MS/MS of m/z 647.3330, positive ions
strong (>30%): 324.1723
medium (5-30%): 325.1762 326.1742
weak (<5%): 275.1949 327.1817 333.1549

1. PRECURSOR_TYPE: [2M+H]+
2. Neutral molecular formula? C19H21N3O2
3. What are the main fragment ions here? 324.1723 C19H22N3O2+
4. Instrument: Bruker timsTOF Pro 2
5. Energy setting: 20 eV
6. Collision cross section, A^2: 253.0
